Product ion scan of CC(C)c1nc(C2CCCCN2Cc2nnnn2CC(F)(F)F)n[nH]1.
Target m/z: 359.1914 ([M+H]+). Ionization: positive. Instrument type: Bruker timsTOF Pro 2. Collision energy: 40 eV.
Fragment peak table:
Peak: 207.1609, Intensity: 999 [C11H19N4+]
Peak: 190.1340, Intensity: 42 [C11H16N3+]
Peak: 178.1343, Intensity: 226 [C10H16N3+]
Peak: 176.1184, Intensity: 90 [C10H14N3+]
Peak: 164.1187, Intensity: 307 [C9H14N3+]
Peak: 138.1027, Intensity: 28 [C7H12N3+]
Peak: 137.0321, Intensity: 31
Peak: 126.1026, Intensity: 44 [C6H12N3+]
Peak: 112.0868, Intensity: 31 [C5H10N3+]
Peak: 96.0810, Intensity: 48 [C6H10N+]
Peak: 82.0653, Intensity: 25 [C5H8N+]
Ion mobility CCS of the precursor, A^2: 178.8
